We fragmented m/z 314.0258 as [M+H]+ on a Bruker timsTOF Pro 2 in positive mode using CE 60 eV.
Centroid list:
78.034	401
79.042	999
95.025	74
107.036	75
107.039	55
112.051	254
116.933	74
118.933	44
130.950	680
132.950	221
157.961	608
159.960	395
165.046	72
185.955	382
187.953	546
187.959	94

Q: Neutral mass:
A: 313.0174
Q: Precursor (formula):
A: C10H13BrN5O2+
Q: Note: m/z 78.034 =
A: C5H4N+
Q: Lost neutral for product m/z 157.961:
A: C5H8N4O2
Q: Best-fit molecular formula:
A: C10H12BrN5O2
Q: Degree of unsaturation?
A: 7
Q: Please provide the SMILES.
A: Cn1cc(Br)cc1C(=O)NCCc1n[nH]c(=O)[nH]1
